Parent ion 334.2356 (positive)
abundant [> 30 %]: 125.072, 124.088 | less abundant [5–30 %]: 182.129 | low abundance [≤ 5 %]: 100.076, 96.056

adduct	[M+H]+
candidate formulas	C18H30F3NO (+1.1 ppm), C16H27N7O (+1.8 ppm), C16H35N3S2 (+3.3 ppm), C17H32FNO4 (-9.6 ppm); 15 CHNOPSFCl formulas within 10 ppm
formula	C16H27N7O
fragments	182.129 C9H16N3O+; 125.072 C6H9N2O+; 124.088 C6H10N3+; 100.076 C5H10NO+
diagnostic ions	100.076 = methylene-morpholinium
groups	secondary amine, tertiary amine, morpholine, imidazole
smiles	CCn1nc(C)c(CNCC2OCCN(C)C2c2cncn2C)n1
instrument	Bruker timsTOF Pro 2
collision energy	40 eV
ccs	176.6
